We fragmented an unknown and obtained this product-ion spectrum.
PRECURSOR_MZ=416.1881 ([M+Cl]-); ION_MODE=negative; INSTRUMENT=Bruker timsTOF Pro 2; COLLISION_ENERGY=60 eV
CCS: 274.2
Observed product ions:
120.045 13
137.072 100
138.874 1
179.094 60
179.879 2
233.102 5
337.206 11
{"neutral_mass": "381.2165", "precursor_ion": "C21H27ClN5O2-", "fragments": "337.206 C20H25N4O-; 179.094 C8H11N4O-; 137.072 C7H9N2O-; 120.045 C7H6NO-", "formula": "C21H27N5O2", "rdbe": "11", "groups": "amide; phenol; tertiary amine; aniline nitrogen; benzene ring; piperidine; pyrrolidine", "smiles": "Nc1nc(O)cc(C2CCN(C(=O)C3CCN(Cc4ccccc4)CC3)C2)n1", "name": "2-amino-6-[1-(1-benzylpiperidine-4-carbonyl)pyrrolidin-3-yl]pyrimidin-4-ol"}
